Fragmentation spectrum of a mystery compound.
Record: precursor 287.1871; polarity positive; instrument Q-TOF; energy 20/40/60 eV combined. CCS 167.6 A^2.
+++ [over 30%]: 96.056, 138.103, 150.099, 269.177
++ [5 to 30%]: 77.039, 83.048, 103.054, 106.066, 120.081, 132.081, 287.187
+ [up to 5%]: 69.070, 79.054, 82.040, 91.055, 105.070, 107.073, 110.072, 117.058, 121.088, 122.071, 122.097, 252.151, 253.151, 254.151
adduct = [M+H]+
formula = C16H22N4O
smiles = Cc1ccc(CO)cc1NCc1nnc2n1CCCCC2
